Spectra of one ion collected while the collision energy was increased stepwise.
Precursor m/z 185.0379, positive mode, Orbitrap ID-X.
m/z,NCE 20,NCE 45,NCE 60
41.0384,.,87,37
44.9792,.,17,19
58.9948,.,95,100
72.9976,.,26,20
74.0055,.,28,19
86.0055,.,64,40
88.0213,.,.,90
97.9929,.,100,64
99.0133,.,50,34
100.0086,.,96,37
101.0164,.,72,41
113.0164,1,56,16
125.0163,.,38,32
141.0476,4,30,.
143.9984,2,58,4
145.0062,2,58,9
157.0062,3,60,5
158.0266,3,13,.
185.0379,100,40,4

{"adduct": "[M+H]+", "fragments": "157.0062 C5H5N2O2S+, 145.0062 C4H5N2O2S+, 143.9984 C4H4N2O2S+, 141.0476 C6H9N2S+, 125.0163 C5H5N2S+, 113.0164 C4H5N2S+, 101.0164 C3H5N2S+, 100.0086 C3H4N2S+", "formula": "C7H8N2O2S", "smiles": "O=C(O)c1cnc(NC2CC2)s1"}
